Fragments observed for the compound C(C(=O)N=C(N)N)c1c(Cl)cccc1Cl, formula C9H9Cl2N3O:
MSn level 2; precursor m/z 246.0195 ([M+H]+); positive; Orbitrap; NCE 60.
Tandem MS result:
158.9760(100.0)
124.0071(3.0)
122.9993(7.6)
60.0553(94.1)
43.0289(27.3)
